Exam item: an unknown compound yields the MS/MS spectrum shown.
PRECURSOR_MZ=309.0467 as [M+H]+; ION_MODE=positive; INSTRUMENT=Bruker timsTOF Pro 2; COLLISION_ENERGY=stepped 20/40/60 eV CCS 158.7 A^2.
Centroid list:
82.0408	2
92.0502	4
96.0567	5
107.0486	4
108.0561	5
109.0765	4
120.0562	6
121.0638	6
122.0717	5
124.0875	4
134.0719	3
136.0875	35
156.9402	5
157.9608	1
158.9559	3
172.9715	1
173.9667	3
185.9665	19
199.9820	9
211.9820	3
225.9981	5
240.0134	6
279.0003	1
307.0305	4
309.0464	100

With [M+H]+ as the ion type, we get M = 309.0467 - 1.0073 = 308.0394.
The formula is C11H13BrN6 (+3.0 ppm, RDBE 8).
Annotated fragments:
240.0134 C9H11BrN3+, loss of C2H3N3
199.9820 C6H7BrN3+, loss of C5H7N3
185.9665 C5H5BrN3+, loss of C6H9N3
136.0875 C7H10N3+, loss of C4H4BrN3
122.0717 C6H8N3+, loss of C5H6BrN3
121.0638 C6H7N3+, loss of C5H7BrN3
120.0562 C6H6N3+, loss of C5H8BrN3
Verdict: Brc1cnc(N2CCCC(c3nnc[nH]3)C2)nc1 (formula C11H13BrN6).
Some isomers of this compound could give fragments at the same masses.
